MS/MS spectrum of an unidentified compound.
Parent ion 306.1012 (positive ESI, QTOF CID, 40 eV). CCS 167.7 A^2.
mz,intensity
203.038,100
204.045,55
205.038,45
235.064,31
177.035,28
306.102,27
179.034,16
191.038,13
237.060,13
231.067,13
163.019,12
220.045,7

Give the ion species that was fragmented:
[M+H]+
Theoretical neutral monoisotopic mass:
305.0931
Determine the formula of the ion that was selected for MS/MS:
C15H17ClN3O2+
Dominant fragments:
235.064 C12H12ClN2O+, 231.067 C13H12ClN2+, 203.038 C11H8ClN2+, 191.038 C10H8ClN2+
Fragment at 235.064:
C12H12ClN2O+
The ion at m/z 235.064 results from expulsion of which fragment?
C3H5NO
Give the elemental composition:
C15H16ClN3O2
What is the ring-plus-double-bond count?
9
Which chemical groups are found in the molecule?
amide, methoxy, aniline nitrogen, benzene ring, pyridine, pyrrolidine, aryl chloride
Give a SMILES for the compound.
COC1CC(C(N)=O)N(c2ccnc3cc(Cl)ccc23)C1
